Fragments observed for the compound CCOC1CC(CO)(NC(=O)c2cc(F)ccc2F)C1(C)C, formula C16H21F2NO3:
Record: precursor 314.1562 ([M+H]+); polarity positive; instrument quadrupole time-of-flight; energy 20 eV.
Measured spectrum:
+++, >30% at m/z 93.070 [C7H9+],111.081 [C7H11O+],141.015 [C7H3F2O+],158.042 [C7H6F2NO+],250.104 [C14H14F2NO+],314.157 [C16H22F2NO3+].
++, 5-30% at m/z 83.086 [C6H11+],110.097 [C7H12N+],139.112 [C9H15O+],200.052 [C9H8F2NO2+],268.115 [C14H16F2NO2+].
+, <5% at m/z 91.055 [C7H7+],140.031 [C7H4F2N+],212.052 [C10H8F2NO2+],238.104 [C13H14F2NO+].
Collision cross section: 168.6
